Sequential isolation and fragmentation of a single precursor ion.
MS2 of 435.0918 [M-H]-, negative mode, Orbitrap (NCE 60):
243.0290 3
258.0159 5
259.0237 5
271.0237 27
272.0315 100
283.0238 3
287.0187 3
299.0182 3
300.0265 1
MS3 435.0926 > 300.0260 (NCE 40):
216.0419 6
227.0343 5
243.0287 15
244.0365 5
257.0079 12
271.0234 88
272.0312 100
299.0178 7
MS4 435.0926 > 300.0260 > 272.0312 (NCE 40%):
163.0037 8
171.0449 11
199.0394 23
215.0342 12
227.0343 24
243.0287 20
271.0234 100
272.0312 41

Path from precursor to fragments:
C20H19O11- -(C5H11O4)-> C15H8O7- -(CO)-> C14H8O6-
{"formula": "C20H20O11", "class": "Benzopyrans / 1-benzopyrans", "name": "Irisxanthone", "smiles": "COc1c(O)ccc2c(=O)c3c(O)c(C4OC(CO)C(O)C(O)C4O)c(O)cc3oc12"}
